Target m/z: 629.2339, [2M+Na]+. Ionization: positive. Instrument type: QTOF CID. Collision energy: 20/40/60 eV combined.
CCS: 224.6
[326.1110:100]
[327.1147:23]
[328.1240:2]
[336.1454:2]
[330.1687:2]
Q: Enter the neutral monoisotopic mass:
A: 303.1219
Q: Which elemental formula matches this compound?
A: C15H17N3O4
Q: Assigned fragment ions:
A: 326.1110 C15H17N3NaO4+
